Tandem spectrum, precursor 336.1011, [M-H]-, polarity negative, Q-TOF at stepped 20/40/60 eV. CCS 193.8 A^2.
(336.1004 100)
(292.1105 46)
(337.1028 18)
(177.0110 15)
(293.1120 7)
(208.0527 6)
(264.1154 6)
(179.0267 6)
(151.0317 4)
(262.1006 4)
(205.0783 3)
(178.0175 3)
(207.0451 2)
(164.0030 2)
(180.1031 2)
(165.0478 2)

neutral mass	337.1081
formula	C17H20ClNO4
fragments	292.1105 C16H19ClNO2-, 264.1154 C15H19ClNO-, 208.0527 C11H11ClNO-, 179.0267 C10H8ClO-, 177.0110 C10H6ClO-
smiles	O=C(O)CN(C(=O)C1CC1c1cccc(Cl)c1)C1CCOCC1
